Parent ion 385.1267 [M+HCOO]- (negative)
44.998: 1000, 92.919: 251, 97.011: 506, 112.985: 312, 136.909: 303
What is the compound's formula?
C16H24N2O2S2
Structure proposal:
Cc1csc(C(=O)NCC2(N3CCSCC3)CCOCC2)c1
Instrument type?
Orbitrap ID-X
Which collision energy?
60% (normalized)
